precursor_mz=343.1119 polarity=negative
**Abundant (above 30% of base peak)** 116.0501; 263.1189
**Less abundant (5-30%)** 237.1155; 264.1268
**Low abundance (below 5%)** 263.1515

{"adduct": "[M-H]-", "candidate_formulas": "C18H20N2O3S (-0.8 ppm), C15H24ClF3OS (+1.0 ppm), C15H18F2N2O5 (+2.3 ppm); 40 CHNOPSFCl formulas within 5 ppm", "formula": "C18H20N2O3S", "precursor_ion": "C18H19N2O3S-", "groups": "amide, aniline nitrogen, sulfonamide, benzene ring", "smiles": "CCc1ccc(NC(=O)c2ccc3c(c2)CCN3S(C)(=O)=O)cc1", "instrument": "Orbitrap ID-X", "collision_energy": "NCE 60%"}
